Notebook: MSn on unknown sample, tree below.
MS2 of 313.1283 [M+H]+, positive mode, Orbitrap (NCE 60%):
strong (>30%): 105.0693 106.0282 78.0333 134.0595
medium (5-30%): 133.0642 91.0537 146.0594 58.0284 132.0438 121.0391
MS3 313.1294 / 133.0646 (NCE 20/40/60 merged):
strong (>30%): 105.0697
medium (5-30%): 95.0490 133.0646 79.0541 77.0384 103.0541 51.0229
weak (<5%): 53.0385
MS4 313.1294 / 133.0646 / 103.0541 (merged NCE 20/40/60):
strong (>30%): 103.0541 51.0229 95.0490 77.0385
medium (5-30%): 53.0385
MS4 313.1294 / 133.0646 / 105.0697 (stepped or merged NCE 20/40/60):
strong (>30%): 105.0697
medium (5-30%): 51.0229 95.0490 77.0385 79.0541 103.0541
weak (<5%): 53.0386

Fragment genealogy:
C16H17N4O3+, minus C7H8N4O2 gives C9H9O+, minus CH2O gives C8H7+
C16H17N4O3+, minus C7H8N4O2 gives C9H9O+, minus CO gives C8H9+
- Formula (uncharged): C16H16N4O3
- Which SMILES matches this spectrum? CC(=NNC(=O)c1cccnc1)c1ccccc1OCC(N)=O
